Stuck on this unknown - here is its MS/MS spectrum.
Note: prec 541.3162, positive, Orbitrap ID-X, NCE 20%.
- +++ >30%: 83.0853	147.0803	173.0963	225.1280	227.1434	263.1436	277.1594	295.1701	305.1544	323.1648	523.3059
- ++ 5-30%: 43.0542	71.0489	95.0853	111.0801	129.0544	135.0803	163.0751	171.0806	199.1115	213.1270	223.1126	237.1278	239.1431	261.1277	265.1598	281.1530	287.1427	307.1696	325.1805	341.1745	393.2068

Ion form [M+H]+; neutral M computed as 541.3162 - 1.0073 = 540.3089.
We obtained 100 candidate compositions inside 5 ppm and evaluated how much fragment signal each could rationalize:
C27H41N8O2P -0.2 ppm, 95%
C32H44O7 +0.4 ppm, 98%
C28H41ClN8O -0.5 ppm, 97%
In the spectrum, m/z 129.0544 is attributed to C6H9O3+ from C32H44O7, which C28H41ClN8O cannot reproduce.
Scoring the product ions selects C32H44O7 (mass error +0.4 ppm, RDBE 11).
Interpreting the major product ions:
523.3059 C32H43O6+, loss of water (H2O)
323.1648 C21H23O3+, loss of C11H22O4
305.1544 C21H21O2+, loss of C11H24O5
295.1701 C20H23O2+, loss of C12H22O5
173.0963 C12H13O+, loss of C20H32O6
147.0803 C10H11O+, loss of C22H34O6
83.0853 C6H11+, loss of C26H34O7
Chemotaxonomic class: Steroids and steroid derivatives / Pregnane steroids
Confirmed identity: Ciclesonide, C32H44O7, CC(C)C(=O)OCC(=O)C12OC(C3CCCCC3)OC1CC1C3CCC4=CC(=O)C=CC4(C)C3C(O)CC12C
Other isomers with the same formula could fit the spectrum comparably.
